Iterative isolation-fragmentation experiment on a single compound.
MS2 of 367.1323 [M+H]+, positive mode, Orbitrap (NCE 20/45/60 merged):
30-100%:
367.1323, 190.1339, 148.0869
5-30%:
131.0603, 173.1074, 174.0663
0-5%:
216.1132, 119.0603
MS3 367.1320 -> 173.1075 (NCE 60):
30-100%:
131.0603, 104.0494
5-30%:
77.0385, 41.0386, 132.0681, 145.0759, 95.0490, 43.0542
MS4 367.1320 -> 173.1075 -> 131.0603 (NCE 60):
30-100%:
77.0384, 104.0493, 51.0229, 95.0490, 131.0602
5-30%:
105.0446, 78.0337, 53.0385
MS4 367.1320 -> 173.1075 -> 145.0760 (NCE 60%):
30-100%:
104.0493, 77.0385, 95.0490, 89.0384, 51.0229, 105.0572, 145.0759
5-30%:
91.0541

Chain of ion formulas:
C20H20ClN4O+ -(C9H7ClN2O)-> C11H13N2+ -(C3H6)-> C8H7N2+
C20H20ClN4O+ -(C9H7ClN2O)-> C11H13N2+ -(C2H4)-> C9H9N2+
1. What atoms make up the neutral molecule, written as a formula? C20H19ClN4O
2. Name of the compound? 5-CHLORO-N-[(1-PROPYL-1H-1,3-BENZODIAZOL-5-YL)METHYL]-1H-INDOLE-2-CARBOXAMIDE
3. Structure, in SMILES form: CCCn1cnc2cc(CNC(=O)c3cc4cc(Cl)ccc4[nH]3)ccc21
